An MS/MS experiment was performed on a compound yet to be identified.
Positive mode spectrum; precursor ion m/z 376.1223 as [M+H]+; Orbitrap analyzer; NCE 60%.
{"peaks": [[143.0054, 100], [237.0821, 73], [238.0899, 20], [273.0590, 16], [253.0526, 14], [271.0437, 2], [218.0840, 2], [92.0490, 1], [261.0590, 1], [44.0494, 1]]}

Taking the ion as [M+H]+, the neutral mass is 376.1223 - 1.0073 = 375.1150 Da.
Formula: C19H19ClFN3O2, +0.1 ppm, RDBE 11 (one of 53 candidates at 5 ppm).
Fragment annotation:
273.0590 C15H11ClFN2+, loss of C4H9NO2
253.0526 C15H10ClN2+, loss of C4H10FNO2
238.0899 C15H11FN2+, loss of C4H9ClNO2
237.0821 C15H10FN2+, loss of C4H10ClNO2
143.0054 C7H5ClF+, loss of C12H15N3O2
Putative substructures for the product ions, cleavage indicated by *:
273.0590 *Cc1nc2ccccc2n1Cc1c(F)cccc1Cl
253.0526 *Cc1nc2ccccc2n1Cc1c(*)cccc1Cl
238.0899 *Cc1nc2ccccc2n1Cc1c(*)cccc1F
237.0821 *Cc1nc2ccccc2n1Cc1c(*)cccc1F
Best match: n1c(CN(C)C(=O)OCC)n(Cc2c(F)cccc2Cl)c2ccccc12 [C19H19ClFN3O2]
